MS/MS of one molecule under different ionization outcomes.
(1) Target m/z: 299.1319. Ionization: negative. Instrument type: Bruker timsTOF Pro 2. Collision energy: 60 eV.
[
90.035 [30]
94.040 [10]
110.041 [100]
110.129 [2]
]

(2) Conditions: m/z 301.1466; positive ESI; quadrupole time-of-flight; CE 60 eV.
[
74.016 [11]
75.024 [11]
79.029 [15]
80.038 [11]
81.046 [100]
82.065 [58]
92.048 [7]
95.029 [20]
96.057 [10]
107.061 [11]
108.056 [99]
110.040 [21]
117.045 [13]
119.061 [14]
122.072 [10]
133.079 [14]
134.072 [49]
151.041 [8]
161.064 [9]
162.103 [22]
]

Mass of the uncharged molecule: 300.1392 from 299.1319 as [M-H]-, 300.1393 from 301.1466 as [M+H]+.
1. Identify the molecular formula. C16H17FN4O
2. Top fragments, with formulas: from the [M-H]- precursor, 110.041 C6H5FN-, 94.040 C4H4N3-, 90.035 C6H4N-
3. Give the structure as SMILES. c1(N2CCC(C(=O)Nc3cccc(F)c3)CC2)cnccn1
4. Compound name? N-(3-fluorophenyl)-1-(pyrazin-2-yl)piperidine-4-carboxamide
